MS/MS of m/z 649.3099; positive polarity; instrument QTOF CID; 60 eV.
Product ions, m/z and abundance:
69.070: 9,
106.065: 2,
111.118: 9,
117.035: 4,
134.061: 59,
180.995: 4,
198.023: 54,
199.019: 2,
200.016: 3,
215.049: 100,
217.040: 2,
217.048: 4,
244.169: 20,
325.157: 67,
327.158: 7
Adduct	[2M+H]+
Formula	C16H24N2O3S
Smiles	Cc1ccc(S(N)(=O)=O)c(C(=O)NC2CCC(C)(C)CC2)c1
